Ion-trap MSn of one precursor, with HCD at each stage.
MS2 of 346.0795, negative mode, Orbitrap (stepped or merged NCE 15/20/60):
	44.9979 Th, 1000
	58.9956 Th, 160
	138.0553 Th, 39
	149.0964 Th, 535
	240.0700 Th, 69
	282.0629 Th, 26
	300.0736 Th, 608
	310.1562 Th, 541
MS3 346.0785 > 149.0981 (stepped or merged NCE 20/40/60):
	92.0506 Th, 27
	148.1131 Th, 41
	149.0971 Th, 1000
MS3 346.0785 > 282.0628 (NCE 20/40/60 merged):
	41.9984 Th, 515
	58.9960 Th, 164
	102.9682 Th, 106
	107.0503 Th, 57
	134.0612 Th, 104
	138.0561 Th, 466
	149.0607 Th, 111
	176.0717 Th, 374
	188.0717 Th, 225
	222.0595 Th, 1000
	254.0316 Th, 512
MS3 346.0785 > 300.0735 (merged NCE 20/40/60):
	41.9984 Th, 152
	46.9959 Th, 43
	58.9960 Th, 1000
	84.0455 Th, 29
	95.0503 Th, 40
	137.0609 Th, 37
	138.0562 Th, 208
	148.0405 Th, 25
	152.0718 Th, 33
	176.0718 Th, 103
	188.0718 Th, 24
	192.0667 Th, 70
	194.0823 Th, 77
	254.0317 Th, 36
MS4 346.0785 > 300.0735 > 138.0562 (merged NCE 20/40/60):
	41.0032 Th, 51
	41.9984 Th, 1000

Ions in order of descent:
C14H20NO5S2- -(CH4O3)-> C13H16NO2S2-
C14H20NO5S2- -(CH2O2)-> C13H18NO3S2- -(C6H10OS2)-> C7H8NO2-
Which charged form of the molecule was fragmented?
[M+HCOO]-
Molecular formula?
C13H19NO3S2
Predicted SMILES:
Cc1cc(C(=O)NCC2(O)CSCCSC2)c(C)o1
